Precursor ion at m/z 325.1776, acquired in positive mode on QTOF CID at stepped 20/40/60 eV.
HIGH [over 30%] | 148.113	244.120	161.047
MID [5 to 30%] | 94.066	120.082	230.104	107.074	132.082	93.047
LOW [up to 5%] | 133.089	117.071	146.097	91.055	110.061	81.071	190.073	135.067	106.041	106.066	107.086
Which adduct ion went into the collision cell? [M+H]+
Best-matching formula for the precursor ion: C17H21N6O+
Elemental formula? C17H20N6O
Structural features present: amide, piperidine, pyrimidine
Enter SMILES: c12nccc(C)n1nc(C(=O)N1CCCCC1c1cccn1C)n2
